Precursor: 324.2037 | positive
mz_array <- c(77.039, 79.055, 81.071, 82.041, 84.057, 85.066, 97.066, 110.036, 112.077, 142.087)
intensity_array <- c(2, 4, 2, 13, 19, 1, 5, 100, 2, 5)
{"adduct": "[M+H]+", "neutral_mass": "323.1957", "candidate_formulas": "C15H25N5O3 (+2.1 ppm), C10H26ClN9O (+4.8 ppm), C15H25F4N3 (-6.3 ppm), C10H23F2N9O (-9.1 ppm); 15 CHNOPSFCl formulas within 10 ppm", "formula": "C15H25N5O3", "fragments": "142.087 C7H12NO2+, 110.036 C4H4N3O+, 97.066 C6H9O+, 84.057 C3H6N3+, 82.041 C3H4N3+", "smiles": "CC(C)Cn1nccc1NC(=O)NCC1(C(N)=O)CCOCC1", "instrument": "Bruker timsTOF Pro 2", "collision_energy": "60 eV", "ccs": "177.6"}
